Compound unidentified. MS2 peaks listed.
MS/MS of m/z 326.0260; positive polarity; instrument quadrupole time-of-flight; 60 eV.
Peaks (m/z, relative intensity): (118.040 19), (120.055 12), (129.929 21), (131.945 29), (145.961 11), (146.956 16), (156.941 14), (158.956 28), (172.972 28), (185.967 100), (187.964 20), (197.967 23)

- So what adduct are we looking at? [M+H]+
- So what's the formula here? C11H12BrN5O2
- Report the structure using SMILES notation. c1(N2CCOC(c3noc(C)n3)C2)ncncc1Br
